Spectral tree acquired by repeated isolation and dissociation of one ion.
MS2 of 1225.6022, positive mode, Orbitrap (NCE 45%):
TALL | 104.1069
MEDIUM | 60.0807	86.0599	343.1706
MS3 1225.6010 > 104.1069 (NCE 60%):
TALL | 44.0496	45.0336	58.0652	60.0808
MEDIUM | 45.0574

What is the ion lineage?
C63H85N8O17+ -(C58H71N7O16)-> C5H14NO+
ADDUCT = [M]+
FORMULA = C63H85N8O17+
SMILES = CCCCCOc1ccc(-c2ccc(-c3ccc(C(=O)NC4CC(O)C(OCC[N+](C)(C)C)NC(=O)C5C(O)C(C)CN5C(=O)C(C(C)O)NC(=O)C(C(O)C(O)c5ccc(O)cc5)NC(=O)C5CC(O)CN5C(=O)C(C(C)O)NC4=O)cc3)cc2)cc1
NAME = Rezafungin
